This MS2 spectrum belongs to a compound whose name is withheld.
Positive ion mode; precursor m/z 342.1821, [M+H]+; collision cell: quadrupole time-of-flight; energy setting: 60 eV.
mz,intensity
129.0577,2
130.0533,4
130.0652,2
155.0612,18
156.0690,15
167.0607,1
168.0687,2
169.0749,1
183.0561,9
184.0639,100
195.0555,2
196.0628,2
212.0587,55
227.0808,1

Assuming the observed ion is [M+H]+, M is 342.1821 - 1.0073 = 341.1748 Da.
Accurate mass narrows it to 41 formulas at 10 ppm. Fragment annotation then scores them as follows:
C19H23N3O3 +2.6 ppm, 98%
C15H27F3NO2P +4.9 ppm, 74%
C13H24N7O2P +5.6 ppm, 86%
C12H20FN9O2 +7.1 ppm, 85%
The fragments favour C19H23N3O3 (+2.6 ppm; RDBE 10).
Proposed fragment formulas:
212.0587 C12H8N2O2+, loss of C7H16NO
184.0639 C11H8N2O+, loss of C8H16NO2
183.0561 C11H7N2O+, loss of C8H17NO2
156.0690 C10H8N2+, loss of C9H16NO3
155.0612 C10H7N2+, loss of C9H17NO3
Fragment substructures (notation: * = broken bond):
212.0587 *Oc1ccccc1Nc1ncccc1C(*)=O
184.0639 *Oc1ccccc1Nc1ncccc1*
183.0561 *Oc1ccccc1Nc1ncccc1*
Annotated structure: 2-[(2-methoxyphenyl)amino]-N-[1-(oxolan-2-yl)ethyl]pyridine-3-carboxamide (C19H23N3O3), COc1ccccc1Nc1ncccc1C(=O)NC(C)C1CCCO1
